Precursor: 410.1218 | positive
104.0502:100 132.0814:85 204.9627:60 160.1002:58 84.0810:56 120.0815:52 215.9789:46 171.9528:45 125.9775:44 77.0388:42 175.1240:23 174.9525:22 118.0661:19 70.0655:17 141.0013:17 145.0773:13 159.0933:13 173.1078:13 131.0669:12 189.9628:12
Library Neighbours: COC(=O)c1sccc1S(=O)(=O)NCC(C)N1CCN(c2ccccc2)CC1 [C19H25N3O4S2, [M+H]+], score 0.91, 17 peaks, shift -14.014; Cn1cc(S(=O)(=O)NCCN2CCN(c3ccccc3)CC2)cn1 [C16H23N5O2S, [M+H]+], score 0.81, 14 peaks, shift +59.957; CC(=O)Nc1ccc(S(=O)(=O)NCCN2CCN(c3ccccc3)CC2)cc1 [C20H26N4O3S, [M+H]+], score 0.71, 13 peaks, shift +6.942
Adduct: [M+H]+
Formula: C18H23N3O4S2
Diagnostic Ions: 77.0388 = phenyl
Smiles: COC(=O)c1sccc1S(=O)(=O)NCCN1CCN(c2ccccc2)CC1
Name: methyl 3-{[2-(4-phenylpiperazin-1-yl)ethyl]sulfamoyl}thiophene-2-carboxylate
Instrument: Bruker timsTOF Pro 2
Collision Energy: 60 eV
Ccs: 195.9
